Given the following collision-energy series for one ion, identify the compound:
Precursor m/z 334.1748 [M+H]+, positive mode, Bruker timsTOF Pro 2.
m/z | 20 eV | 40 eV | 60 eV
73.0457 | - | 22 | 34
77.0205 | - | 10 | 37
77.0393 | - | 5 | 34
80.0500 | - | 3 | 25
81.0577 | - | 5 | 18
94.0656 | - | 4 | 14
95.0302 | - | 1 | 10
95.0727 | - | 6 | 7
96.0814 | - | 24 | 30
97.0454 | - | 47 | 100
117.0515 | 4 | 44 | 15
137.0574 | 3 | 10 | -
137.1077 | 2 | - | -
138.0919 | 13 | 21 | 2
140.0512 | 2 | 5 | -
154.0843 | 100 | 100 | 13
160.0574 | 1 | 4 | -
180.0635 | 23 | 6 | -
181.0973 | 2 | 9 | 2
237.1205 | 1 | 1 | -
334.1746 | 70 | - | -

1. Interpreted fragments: 180.0635 C7H9F3NO+, 154.0843 C6H11F3N+, 138.0919 C8H12NO+, 117.0515 C6H7F2+, 96.0814 C6H10N+, 94.0656 C6H8N+, 81.0577 C5H7N+, 80.0500 C5H6N+
2. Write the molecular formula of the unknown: C15H22F3N3O2
3. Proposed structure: Cc1noc(C)c1C(C)CNC(=O)N1CC(C)(CC(F)(F)F)C1
